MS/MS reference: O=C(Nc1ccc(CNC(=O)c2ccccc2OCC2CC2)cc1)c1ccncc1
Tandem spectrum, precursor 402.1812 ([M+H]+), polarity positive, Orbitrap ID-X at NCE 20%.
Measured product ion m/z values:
mz = 348.1338 265.1335 253.1333 211.0866 199.0865 192.1019 175.0754 138.0549 121.0284 107.0491 55.0542
Abundance = 2.2 10.6 2.1 100.0 2.9 19.7 6.9 3.1 2.7 3.4 5.5
